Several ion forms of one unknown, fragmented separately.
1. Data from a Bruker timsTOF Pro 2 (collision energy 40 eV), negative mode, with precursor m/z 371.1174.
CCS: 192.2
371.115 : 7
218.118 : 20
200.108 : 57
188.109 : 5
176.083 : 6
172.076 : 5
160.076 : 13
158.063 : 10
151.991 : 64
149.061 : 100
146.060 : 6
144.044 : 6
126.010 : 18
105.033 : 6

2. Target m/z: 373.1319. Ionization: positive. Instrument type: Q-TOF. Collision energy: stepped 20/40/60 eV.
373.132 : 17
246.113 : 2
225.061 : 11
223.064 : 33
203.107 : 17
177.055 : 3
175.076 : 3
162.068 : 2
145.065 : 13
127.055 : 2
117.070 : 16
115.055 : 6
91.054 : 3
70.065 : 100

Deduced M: 372.1247 from 371.1174 as [M-H]-, 372.1246 from 373.1319 as [M+H]+.
Molecular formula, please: C20H21ClN2O3
Key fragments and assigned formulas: from the [M+H]+ precursor, 223.064 C11H12ClN2O+, 203.107 C13H15O2+, 145.065 C10H9O+, 117.070 C9H9+, 70.065 C4H8N+
Which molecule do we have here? N-(3-chlorophenyl)-2-(3,4-dihydro-2H-1,5-benzodioxepin-7-yl)pyrrolidine-1-carboxamide
Top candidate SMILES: O=C(Nc1cccc(Cl)c1)N1CCCC1c1ccc2c(c1)OCCCO2
